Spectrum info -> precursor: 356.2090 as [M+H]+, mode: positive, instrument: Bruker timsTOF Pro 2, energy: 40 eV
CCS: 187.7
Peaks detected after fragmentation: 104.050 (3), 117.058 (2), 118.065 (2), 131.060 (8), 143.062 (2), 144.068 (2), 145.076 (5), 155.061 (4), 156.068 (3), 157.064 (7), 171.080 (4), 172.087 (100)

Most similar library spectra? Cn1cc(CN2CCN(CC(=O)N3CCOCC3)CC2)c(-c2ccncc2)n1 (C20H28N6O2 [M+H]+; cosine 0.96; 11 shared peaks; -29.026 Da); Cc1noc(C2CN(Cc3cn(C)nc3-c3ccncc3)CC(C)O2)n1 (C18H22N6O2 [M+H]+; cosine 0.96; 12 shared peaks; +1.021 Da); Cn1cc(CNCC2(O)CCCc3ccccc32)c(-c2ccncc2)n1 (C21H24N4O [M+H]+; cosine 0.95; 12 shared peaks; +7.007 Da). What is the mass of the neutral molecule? 355.2008. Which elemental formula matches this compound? C19H25N5O2. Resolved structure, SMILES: Cn1cc(CN2CCN(C(=O)C3CCCO3)CC2)c(-c2ccncc2)n1.
